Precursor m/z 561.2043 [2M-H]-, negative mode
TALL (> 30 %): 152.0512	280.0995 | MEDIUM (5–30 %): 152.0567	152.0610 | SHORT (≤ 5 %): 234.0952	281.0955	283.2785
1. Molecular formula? C14H16FNO4
2. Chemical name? 1-(4-fluoro-2-methylbenzoyl)-4-hydroxypiperidine-4-carboxylic acid
3. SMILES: Cc1cc(F)ccc1C(=O)N1CCC(O)(C(=O)O)CC1
4. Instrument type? Bruker timsTOF Pro 2
5. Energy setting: 60 eV
6. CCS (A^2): 237.1
